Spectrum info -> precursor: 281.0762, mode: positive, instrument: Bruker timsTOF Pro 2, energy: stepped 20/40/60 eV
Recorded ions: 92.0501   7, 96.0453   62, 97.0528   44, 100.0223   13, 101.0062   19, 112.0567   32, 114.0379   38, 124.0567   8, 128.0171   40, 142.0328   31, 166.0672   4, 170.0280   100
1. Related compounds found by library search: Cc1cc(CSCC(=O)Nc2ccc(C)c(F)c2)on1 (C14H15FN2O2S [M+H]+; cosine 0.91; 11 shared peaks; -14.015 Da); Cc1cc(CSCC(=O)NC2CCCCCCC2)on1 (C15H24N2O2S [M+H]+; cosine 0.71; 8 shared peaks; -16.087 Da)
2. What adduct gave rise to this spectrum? [M+H]+
3. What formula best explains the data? C13H13FN2O2S
4. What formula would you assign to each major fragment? 170.0280 C7H8NO2S+, 124.0567 C7H7FN+, 112.0567 C6H7FN+, 97.0528 C5H7NO+
5. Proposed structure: Cc1cc(CSCC(=O)Nc2ccccc2F)on1
